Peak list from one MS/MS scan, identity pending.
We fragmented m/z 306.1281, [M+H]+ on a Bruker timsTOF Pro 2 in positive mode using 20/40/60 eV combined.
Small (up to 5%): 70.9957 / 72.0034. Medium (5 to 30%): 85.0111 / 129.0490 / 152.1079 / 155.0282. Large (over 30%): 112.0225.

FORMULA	C15H19N3O2S
SMILES	Cc1ccc(OCCNC(=O)NCc2ncc(C)s2)cc1
NAME	3-[(5-methyl-1,3-thiazol-2-yl)methyl]-1-[2-(4-methylphenoxy)ethyl]urea
